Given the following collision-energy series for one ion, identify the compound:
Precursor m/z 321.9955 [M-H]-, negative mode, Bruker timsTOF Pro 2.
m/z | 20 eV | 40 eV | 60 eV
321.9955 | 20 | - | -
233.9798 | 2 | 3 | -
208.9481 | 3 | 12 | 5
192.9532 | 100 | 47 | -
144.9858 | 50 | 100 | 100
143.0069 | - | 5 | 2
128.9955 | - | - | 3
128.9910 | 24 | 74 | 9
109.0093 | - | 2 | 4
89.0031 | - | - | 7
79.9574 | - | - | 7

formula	C11H11ClFNO5S
smiles	O=C(O)C1COCCN1S(=O)(=O)c1cc(F)cc(Cl)c1
name	4-(3-chloro-5-fluorobenzenesulfonyl)morpholine-3-carboxylic acid
